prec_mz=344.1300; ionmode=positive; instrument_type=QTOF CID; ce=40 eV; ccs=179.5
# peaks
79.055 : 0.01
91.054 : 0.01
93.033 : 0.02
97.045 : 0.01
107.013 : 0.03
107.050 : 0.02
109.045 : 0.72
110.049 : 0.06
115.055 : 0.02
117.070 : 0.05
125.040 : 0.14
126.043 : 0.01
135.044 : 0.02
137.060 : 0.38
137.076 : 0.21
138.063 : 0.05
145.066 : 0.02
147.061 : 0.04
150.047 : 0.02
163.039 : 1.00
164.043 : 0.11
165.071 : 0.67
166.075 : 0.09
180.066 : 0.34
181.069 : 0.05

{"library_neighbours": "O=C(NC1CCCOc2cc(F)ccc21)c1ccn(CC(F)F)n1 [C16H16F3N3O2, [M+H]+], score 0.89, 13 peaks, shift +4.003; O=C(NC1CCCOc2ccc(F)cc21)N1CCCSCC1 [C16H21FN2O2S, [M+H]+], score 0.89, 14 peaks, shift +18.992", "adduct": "[M+H]+", "neutral_mass": "343.1220", "formula": "C19H18FNO4", "fragments": "180.066 C9H10NO3+; 165.071 C10H10FO+; 163.039 C9H7O3+; 137.076 C9H10F+; 137.060 C8H9O2+; 125.040 C7H6FO+; 117.070 C9H9+; 109.045 C7H6F+", "smiles": "c12ccc(F)cc1C(NC(=O)c1cccc3c1OCCO3)CCCO2"}
